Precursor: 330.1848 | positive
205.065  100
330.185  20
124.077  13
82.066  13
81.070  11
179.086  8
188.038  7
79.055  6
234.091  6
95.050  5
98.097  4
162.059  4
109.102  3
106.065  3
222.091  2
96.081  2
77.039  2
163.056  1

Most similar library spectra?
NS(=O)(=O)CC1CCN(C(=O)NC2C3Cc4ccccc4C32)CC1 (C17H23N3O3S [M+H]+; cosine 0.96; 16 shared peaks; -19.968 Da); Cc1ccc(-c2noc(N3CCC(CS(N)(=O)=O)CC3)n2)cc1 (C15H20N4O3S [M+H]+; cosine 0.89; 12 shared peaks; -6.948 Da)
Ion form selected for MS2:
[M+H]+
Possible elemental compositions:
C15H27N3O3S (+0.6 ppm), C15H24F5NO (-0.9 ppm), C14H29ClFNO4 (+1.9 ppm), C11H23N9OS (+8.8 ppm); 31 CHNOPSFCl formulas within 10 ppm
Formula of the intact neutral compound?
C15H27N3O3S
How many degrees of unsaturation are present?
4
functional_groups:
sulfonamide; urea; piperidine
Canonical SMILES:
NS(=O)(=O)CC1CCN(C(=O)NCC2(C3CC3)CCC2)CC1
Which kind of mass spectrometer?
Bruker timsTOF Pro 2
CE:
stepped 20/40/60 eV
CCS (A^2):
176.9
